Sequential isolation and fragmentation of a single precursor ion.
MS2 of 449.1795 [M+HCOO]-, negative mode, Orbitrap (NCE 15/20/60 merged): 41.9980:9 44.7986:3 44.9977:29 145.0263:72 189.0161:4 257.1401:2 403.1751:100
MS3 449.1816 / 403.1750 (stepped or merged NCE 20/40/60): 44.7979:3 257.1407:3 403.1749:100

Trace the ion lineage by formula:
C22H24F3N4O3-, minus CH2O2 gives C21H22F3N4O-
FORMULA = C21H23F3N4O
SMILES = O=C(NC1CCN(c2cc3c(nn2)CCCC3)CC1)c1cccc(C(F)(F)F)c1
